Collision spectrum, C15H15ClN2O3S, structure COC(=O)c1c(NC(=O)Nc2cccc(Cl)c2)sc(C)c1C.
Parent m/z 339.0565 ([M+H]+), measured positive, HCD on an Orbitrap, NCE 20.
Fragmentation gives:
ion 154.0318: 1.00 C7H8NOS+ | ion 180.0112: 0.14 C8H6NO2S+ | ion 186.0581: 0.72 C8H12NO2S+ | ion 212.0373: 0.11 C9H10NO3S+ | ion 307.0298: 0.48 C14H12ClN2O2S+ | ion 339.0558: 0.02 C15H16ClN2O3S+
